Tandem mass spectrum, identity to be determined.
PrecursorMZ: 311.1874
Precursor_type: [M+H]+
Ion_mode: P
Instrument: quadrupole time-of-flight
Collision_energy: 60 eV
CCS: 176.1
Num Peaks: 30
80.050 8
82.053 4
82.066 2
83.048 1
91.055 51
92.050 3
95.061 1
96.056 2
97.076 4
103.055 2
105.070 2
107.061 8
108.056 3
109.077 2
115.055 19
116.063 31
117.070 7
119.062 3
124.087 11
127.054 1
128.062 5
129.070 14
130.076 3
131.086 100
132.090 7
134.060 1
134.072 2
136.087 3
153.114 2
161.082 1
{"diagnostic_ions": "91.055 = benzyl/tropylium", "formula": "C18H22N4O", "rdbe": "10", "groups": "amide; secondary amine; benzene ring; pyrrolidine; pyrazole", "smiles": "O=C(Cc1ccc2c(c1)CCC2)Nc1cn[nH]c1C1CCNC1"}
